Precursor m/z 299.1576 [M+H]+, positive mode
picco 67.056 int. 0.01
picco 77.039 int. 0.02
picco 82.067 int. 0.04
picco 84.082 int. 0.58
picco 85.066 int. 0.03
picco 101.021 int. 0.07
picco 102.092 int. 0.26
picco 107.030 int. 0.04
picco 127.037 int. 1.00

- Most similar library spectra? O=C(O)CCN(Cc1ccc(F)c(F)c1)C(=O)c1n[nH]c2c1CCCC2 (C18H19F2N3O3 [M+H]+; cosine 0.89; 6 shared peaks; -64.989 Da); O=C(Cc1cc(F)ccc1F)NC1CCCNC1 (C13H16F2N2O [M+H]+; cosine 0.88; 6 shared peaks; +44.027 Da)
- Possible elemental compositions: C8H20F2N8S (+1.2 ppm), C15H20F2N2O2 (+3.5 ppm), C10H21ClF2N6 (+6.4 ppm), C14H22N2O5 (-8.5 ppm), C10H23FN4O3S (+9.5 ppm); 26 CHNOPSFCl formulas within 10 ppm
- Formula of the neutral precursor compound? C15H20F2N2O2
- Formula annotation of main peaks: 127.037 C7H5F2+; 102.092 C5H12NO+; 85.066 C5H9O+; 84.082 C5H10N+; 82.067 C5H8N+
- Report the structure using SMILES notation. CC(CNC(=O)N1CCCC1CO)c1ccc(F)c(F)c1
- Instrument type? Bruker timsTOF Pro 2
- Energy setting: 60 eV
- Collision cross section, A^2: 164.8
